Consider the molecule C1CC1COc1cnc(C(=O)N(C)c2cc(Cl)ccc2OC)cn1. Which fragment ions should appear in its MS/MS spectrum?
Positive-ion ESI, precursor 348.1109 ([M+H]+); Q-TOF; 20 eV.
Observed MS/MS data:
177.0661 / 100 (C9H9N2O2+); 294.0642 / 67 (C13H13ClN3O3+); 123.0192 / 26 (C5H3N2O2+); 172.0526 / 18 (C8H11ClNO+); 348.1111 / 10 (C17H19ClN3O3+); 195.0768 / 5; 95.0243 / 3 (C4H3N2O+)
Ion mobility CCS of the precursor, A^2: 182.2
